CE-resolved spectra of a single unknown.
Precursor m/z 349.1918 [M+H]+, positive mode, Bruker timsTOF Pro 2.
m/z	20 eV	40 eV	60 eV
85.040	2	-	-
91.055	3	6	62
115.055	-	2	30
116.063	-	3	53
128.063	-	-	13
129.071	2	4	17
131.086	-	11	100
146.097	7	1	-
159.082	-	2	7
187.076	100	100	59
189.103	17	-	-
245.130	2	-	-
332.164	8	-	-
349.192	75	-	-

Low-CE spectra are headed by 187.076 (C12H11O2+); high-CE spectra are headed by 131.086 (C10H11+).
fragments	189.103 C11H13N2O+; 187.076 C12H11O2+; 131.086 C10H11+; 129.071 C10H9+; 128.063 C10H8+; 116.063 C9H8+; 115.055 C9H7+; 91.055 C7H7+
formula	C22H24N2O2
smiles	Cc1ccc(C)c2c(C)c(C(=O)N3CC(N)C(c4ccccc4)C3)oc12
